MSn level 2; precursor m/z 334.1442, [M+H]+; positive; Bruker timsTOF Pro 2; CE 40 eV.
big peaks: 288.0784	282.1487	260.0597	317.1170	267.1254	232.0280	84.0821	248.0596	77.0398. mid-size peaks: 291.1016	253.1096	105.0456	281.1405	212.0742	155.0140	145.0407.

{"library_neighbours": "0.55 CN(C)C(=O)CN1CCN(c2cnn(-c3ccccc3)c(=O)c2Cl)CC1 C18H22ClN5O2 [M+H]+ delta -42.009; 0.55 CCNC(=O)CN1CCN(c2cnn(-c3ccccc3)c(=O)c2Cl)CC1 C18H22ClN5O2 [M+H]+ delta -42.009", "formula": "C16H20ClN5O", "precursor_ion": "C16H21ClN5O+", "diagnostic_ions": "77.0398 = phenyl", "smiles": "NCCN1CCN(c2cnn(-c3ccccc3)c(=O)c2Cl)CC1"}
